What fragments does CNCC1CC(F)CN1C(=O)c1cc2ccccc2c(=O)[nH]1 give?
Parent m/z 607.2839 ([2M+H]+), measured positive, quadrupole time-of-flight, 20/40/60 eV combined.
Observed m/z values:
73.047:175 286.136:641[C16H17FN3O+] 304.146:999[C16H19FN3O2+]
Ion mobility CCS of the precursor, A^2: 248.6
